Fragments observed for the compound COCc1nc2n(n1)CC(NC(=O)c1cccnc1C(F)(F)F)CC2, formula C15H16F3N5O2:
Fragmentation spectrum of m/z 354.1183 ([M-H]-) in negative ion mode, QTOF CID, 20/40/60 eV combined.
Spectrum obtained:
intense (above 30% of base peak): 146.0228,354.1190,207.0889 | moderate (5-30%): 164.0833
Collision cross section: 180.6
